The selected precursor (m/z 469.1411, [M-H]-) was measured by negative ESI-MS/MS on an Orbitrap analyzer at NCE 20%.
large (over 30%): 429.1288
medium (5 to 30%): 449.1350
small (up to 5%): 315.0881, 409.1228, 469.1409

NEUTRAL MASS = 470.1501
FORMULA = C23H21F3N6S
CLASS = Organoheterocyclic compounds / Thienopyrimidines
SMILES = c12cc(CN3CCC(Nc4ncnc5sc(CC(F)(F)F)cc45)CC3)ccc1[nH]c(C#N)c2
